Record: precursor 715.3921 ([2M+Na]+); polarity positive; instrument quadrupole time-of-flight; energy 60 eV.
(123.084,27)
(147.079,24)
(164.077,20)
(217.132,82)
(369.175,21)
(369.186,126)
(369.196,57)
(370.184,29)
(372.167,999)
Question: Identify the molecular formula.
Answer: C18H26N4O3
Question: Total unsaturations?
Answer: 8
Question: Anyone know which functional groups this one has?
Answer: amide, morpholine, furan
Question: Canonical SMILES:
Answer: CCCc1n[nH]c(C2CN(C(=O)C(C)c3cc(C)oc3C)CCO2)n1
Question: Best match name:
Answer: 2-(2,5-dimethylfuran-3-yl)-1-[2-(3-propyl-1H-1,2,4-triazol-5-yl)morpholin-4-yl]propan-1-one
